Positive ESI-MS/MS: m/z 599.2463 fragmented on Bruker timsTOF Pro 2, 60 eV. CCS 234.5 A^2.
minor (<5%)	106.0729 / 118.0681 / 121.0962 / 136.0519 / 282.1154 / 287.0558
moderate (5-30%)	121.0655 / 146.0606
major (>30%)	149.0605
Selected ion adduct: [2M+H]+. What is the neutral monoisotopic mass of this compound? 299.1191. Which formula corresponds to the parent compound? C14H21NO4S. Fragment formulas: 149.0605 C9H9O2+; 146.0606 C9H8NO+; 121.0655 C8H9O+. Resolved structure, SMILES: Cc1cc(CNS(=O)(=O)CC(C)(C)C)ccc1C(=O)O.
